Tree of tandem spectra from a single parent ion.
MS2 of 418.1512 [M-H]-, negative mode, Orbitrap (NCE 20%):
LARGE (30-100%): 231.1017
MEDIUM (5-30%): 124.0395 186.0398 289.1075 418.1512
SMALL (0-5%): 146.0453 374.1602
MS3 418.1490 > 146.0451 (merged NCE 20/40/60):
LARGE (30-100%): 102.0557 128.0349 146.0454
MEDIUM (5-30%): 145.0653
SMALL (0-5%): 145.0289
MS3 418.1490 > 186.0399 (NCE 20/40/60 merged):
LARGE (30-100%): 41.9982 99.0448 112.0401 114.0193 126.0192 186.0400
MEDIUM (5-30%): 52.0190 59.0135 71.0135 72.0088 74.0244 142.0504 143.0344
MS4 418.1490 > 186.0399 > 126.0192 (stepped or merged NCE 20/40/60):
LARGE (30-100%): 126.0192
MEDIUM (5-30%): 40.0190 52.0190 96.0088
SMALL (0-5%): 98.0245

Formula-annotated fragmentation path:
C21H24NO8- -(C16H16O4)-> C5H8NO4-
C21H24NO8- -(C14H16O3)-> C7H8NO5- -(C2H4O2)-> C5H4NO3-
1. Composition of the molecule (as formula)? C21H25NO8
2. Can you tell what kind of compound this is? Amino acids, peptides, and analogues
3. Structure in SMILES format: CCCCc1cc(=O)oc2c(C)c(OCC(=O)NC(CCC(=O)O)C(=O)O)ccc12
4. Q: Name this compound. EiM07-16978
